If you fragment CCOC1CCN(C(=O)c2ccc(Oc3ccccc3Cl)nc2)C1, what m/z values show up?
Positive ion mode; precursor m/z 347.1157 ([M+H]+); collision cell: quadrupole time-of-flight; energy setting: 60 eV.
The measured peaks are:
78.0350 : 0.130; 86.0244 : 0.086; 111.0006 : 0.134; 138.0115 : 0.124; 140.0501 : 0.101; 141.0582 : 0.142; 149.0156 : 0.131; 168.0450 : 0.086; 169.0530 : 1.000; 198.0558 : 0.240; 204.0221 : 0.180; 205.0288 : 0.112
CCS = 186.3
